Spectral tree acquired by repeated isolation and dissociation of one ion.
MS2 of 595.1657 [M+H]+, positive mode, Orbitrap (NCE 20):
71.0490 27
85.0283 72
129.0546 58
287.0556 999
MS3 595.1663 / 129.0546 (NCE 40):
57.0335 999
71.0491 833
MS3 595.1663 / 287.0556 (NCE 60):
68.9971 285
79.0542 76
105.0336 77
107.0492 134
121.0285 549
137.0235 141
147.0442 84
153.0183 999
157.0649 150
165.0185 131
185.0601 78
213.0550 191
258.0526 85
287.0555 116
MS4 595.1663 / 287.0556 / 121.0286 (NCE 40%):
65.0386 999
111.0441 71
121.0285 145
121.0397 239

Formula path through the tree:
C27H31O15+, minus C21H22O12 gives C6H9O3+
C27H31O15+, minus C12H20O9 gives C15H11O6+, minus C8H6O4 gives C7H5O2+
Provide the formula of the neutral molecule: C27H30O15. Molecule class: Phenylpropanoids and polyketides > Flavonoids > Flavonoid glycosides. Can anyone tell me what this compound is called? 3''-O-L-Rhamnopyranosylastragalin. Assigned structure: CC1OC(OC2C(O)C(CO)OC(Oc3c(-c4ccc(O)cc4)oc4cc(O)cc(O)c4c3=O)C2O)C(O)C(O)C1O. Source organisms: Peltophorum pterocarpum, Justicia laevilinguis, Justicia comata, among others.
